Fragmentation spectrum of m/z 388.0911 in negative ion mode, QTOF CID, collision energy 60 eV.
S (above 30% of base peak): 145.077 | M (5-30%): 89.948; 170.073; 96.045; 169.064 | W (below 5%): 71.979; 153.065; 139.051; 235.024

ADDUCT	[M-H]-
CANDIDATE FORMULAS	C16H18ClF6NO (+0.7 ppm), C17H19N5O2S2 (+0.9 ppm), C12H11F4N9O2 (+3.1 ppm), C13H25ClFN3O3S2 (-6.7 ppm), C16H18ClF2N3O4 (+7.7 ppm); 157 CHNOPSFCl formulas within 10 ppm
FORMULA	C17H19N5O2S2
GROUPS	aniline nitrogen; thioether; benzene ring; pyrimidine
SMILES	Cc1cccc(Nc2nnc(SCc3cc(=O)n(C)c(=O)n3C)s2)c1C
